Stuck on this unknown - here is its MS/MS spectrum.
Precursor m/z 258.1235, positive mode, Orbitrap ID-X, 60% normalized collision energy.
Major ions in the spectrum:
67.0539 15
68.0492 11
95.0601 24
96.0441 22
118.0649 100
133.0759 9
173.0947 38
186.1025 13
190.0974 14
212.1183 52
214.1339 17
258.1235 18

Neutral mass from [M+H]+: 258.1235 - 1.0073 = 257.1162 Da.
8 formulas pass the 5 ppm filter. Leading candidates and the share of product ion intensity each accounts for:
C14H15N3O2 -0.8 ppm, 100%
C6H17ClFN7O -1.9 ppm, 35%
C9H16ClN7 +2.5 ppm, 55%
Peak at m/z 212.1183: consistent with C13H14N3+ from C14H15N3O2, impossible for C9H16ClN7.
Selected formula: C14H15N3O2 (error -0.8 ppm, RDBE 9).
Interpreting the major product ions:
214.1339 C13H16N3+, loss of carbon dioxide (CO2)
212.1183 C13H14N3+, loss of formic acid (or H2O + CO) (CH2O2)
186.1025 C11H12N3+, loss of C3H4O2
173.0947 C10H11N3+, loss of C4H5O2
67.0539 C5H7+, loss of C9H9N3O2
The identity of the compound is Cc1cccc(-c2nnc3n2CC(C(=O)O)CC3)c1, formula C14H15N3O2.
